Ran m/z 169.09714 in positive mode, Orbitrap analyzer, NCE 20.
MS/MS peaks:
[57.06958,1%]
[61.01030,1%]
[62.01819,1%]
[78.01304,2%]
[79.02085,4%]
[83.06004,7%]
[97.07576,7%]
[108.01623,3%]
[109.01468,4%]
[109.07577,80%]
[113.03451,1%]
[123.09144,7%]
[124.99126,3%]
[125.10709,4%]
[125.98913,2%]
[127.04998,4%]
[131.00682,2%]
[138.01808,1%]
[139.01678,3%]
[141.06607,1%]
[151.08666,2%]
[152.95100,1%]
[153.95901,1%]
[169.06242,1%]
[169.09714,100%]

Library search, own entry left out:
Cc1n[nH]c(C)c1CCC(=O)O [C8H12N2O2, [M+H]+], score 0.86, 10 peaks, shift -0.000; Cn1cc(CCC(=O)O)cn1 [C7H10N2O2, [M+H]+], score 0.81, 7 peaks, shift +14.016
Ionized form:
[M+H]+
Candidate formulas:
C8H12N2O2 (-0.1 ppm)
What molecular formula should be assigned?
C8H12N2O2
Calc. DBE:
4
Annotated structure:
CC(CC(=O)O)c1cnn(C)c1
